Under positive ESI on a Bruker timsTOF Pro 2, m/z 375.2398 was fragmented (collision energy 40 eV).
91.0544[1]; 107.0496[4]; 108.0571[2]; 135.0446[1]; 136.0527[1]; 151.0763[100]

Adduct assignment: [M+H]+
Computed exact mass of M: 374.2318
Molecular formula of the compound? C20H30N4O3
Determine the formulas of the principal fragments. 151.0763 C9H11O2+, 107.0496 C7H7O+
Precursor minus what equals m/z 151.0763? C11H20N4O
Key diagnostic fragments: 107.0496 = hydroxybenzyl
Groups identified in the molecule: methoxy; tertiary amine; benzene ring; piperazine
Tentative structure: COc1ccc(CN2CCN(Cc3noc(C(C)(C)C)n3)CC2)cc1OC
